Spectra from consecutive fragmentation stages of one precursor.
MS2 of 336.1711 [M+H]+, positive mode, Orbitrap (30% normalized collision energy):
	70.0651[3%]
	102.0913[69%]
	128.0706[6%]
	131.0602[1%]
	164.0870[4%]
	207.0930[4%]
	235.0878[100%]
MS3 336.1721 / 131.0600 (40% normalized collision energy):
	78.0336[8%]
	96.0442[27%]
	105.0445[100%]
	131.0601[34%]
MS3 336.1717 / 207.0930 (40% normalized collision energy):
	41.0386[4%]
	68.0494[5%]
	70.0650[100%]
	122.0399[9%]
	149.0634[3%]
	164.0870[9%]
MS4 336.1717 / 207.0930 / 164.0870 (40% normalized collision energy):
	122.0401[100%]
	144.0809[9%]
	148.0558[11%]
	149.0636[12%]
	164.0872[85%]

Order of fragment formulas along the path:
C17H23FN3O3+, minus C9H16FNO3 gives C8H7N2+
C17H23FN3O3+, minus C6H11NO2 gives C11H12FN2O+, minus CHNO gives C10H11FN+
Write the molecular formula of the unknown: C17H22FN3O3. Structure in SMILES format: O=C(NC1CCCN(c2ccccc2F)C1=O)N1CCCOCC1.
